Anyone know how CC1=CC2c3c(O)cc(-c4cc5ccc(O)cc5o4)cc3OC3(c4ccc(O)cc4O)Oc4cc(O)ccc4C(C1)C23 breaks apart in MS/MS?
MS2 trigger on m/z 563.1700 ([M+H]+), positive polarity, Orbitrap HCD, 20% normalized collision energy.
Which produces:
(563.170, 100) C34H27O8+; (255.065, 44) C15H11O4+; (363.086, 31) C21H15O6+; (123.044, 23) C7H7O2+; (387.087, 18) C23H15O6+; (321.112, 13) C20H17O4+; (453.133, 12) C28H21O6+; (441.133, 11) C27H21O6+; (211.075, 10) C14H11O2+; (163.075, 4); (295.097, 4) C18H15O4+; (187.075, 4) C12H11O2+
